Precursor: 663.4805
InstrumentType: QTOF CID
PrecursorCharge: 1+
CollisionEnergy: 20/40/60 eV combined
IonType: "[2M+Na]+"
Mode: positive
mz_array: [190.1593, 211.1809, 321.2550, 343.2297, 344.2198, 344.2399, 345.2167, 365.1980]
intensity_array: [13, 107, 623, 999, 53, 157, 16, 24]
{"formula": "C19H32N2O2", "fragments": "211.1809 C12H23N2O+", "name": "1-(2,4-dimethylpent-4-enoyl)-tetradecahydrocyclopenta[b]1,5-diazacycloundecan-9-one", "smiles": "C=C(C)CC(C)C(=O)N1CCCCCCNC(=O)C2CCCC21"}
